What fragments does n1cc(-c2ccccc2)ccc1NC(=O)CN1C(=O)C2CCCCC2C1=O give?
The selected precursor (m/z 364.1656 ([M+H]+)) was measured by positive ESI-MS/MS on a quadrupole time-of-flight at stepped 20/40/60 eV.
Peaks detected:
ProductMz	Height
79.054	4
81.070	20
93.070	5
95.049	16
95.086	11
109.065	7
110.097	11
127.055	3
138.092	4
154.065	7
166.087	57
171.092	45
183.092	4
194.081	2
211.087	2
346.155	4
364.167	100
Ion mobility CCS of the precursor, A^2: 193.8
